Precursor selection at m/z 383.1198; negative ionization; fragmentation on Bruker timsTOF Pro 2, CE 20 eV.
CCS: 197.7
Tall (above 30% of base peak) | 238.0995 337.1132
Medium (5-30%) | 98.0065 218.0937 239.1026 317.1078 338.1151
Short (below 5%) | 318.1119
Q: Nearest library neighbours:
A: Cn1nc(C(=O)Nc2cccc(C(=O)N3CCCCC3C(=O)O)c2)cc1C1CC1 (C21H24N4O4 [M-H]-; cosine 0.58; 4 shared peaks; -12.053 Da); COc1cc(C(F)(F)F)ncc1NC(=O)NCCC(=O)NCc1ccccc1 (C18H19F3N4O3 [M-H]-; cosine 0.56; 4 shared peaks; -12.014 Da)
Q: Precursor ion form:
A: [M+HCOO]-
Q: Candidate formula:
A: C15H19FN4O2S
Q: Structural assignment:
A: Cc1cc(CN2CC(F)CC2CNC(=O)Nc2ccsc2)on1
